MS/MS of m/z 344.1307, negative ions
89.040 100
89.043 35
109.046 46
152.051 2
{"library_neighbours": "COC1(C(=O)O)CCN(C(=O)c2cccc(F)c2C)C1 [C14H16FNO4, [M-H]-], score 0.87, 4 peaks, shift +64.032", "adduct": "[M-H]-", "candidate_formulas": "C13H28ClNO5S (+0.9 ppm), C19H20FNO4 (+1.0 ppm), C13H25ClFNO6 (+7.3 ppm), C14H26F3NOS2 (-8.2 ppm); 60 CHNOPSFCl formulas within 10 ppm", "formula": "C19H20FNO4", "precursor_ion": "C19H19FNO4-", "smiles": "COc1cccc(C(C)(CC(=O)O)NC(=O)c2cccc(F)c2C)c1", "instrument": "Bruker timsTOF Pro 2", "collision_energy": "60 eV", "ccs": "183.1"}
